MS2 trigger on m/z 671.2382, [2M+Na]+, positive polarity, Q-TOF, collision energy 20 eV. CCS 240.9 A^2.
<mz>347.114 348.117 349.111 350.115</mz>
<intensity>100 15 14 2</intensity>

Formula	C16H21ClN2O3
